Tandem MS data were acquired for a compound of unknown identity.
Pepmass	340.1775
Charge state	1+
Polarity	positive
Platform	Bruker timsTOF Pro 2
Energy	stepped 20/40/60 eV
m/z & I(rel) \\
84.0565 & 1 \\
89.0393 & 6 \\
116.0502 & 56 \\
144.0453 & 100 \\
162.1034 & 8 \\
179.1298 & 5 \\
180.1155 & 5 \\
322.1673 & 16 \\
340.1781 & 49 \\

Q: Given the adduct [M+H]+, what is the neutral mass? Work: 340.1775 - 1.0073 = 339.1702 Da.
The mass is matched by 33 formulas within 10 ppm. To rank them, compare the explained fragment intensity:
C15H22FN5O3 -1.3 ppm, 100%
C18H21N5O2 +2.1 ppm, 100%
C16H26N3O3P -2.8 ppm, 100%
Coverage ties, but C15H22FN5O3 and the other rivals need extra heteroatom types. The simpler C18H21N5O2 is right (+2.1 ppm; RDBE 11).
Major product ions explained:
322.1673 C18H20N5O+, loss of water (H2O)
179.1298 C9H15N4+, loss of C9H7NO2
162.1034 C9H12N3+, loss of C9H10N2O2
144.0453 C9H6NO+, loss of C9H16N4O
116.0502 C8H6N+, loss of C10H16N4O2
Which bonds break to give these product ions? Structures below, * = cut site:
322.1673 *C1CC(c2nncn2C)CC1CNC(=O)c1cccc2[nH]ccc12
179.1298 *NCC1CC(c2nncn2C)CC1*
162.1034 *CC1CC(c2nncn2C)CC1*
144.0453 *C(=O)c1cccc2[nH]ccc12
Our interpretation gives N-{[(1R,2R,4S)-2-hydroxy-4-(4-methyl-4H-1,2,4-triazol-3-yl)cyclopentyl]methyl}-1H-indole-4-carboxamide (C18H21N5O2): Cn1cnnc1C1CC(O)C(CNC(=O)c2cccc3[nH]ccc23)C1
